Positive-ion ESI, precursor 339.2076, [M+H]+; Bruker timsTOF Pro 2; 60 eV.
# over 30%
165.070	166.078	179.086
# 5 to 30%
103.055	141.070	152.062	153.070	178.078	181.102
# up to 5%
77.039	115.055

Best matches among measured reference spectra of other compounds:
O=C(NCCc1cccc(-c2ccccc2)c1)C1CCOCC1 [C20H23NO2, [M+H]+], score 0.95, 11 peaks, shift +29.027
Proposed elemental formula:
C21H26N2O2
Functional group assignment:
alcohol; urea; benzene ring
Inferred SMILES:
CC(NC(=O)N(C)CC1CC(O)C1)c1ccc(-c2ccccc2)cc1
